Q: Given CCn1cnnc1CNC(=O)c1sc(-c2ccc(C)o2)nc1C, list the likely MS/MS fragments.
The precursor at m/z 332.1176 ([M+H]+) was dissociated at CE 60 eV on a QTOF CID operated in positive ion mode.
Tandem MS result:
less abundant, 5–30 %: 206.028 178.033 125.006 109.011 108.045. abundant, > 30 %: 137.006 70.996.
CCS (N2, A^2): 185.0
